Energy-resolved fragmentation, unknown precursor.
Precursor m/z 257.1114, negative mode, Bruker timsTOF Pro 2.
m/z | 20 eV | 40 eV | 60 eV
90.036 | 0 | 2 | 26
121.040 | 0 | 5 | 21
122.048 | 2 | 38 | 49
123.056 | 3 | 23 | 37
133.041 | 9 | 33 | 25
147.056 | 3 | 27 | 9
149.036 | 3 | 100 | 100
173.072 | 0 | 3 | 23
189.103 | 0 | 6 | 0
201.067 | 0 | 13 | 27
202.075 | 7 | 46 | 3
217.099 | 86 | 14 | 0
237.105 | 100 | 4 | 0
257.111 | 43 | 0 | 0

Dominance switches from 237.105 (C12H14FN2O2-) to 149.036 (C7H5N2O2-) across the collision energy range.
- What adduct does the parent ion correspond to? [M-H]-
- Elemental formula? C12H16F2N2O2
- Assigned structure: Cc1ccc(NC(=O)C(C)(C)CC(F)F)c(O)n1
